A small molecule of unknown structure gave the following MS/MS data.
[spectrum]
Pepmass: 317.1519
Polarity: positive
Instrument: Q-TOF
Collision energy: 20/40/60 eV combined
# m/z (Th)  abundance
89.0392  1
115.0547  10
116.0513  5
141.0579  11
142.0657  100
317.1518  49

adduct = [M+H]+
neutral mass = 316.1436
formula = C18H16N6
rdbe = 14
groups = aniline nitrogen, benzene ring, pyridine, imidazole, pyrimidine
smiles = c1cnc2c(CNc3ncnc4c3ncn4C3CC3)cccc2c1
name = 9-cyclopropyl-N-[(quinolin-8-yl)methyl]-9H-purin-6-amine
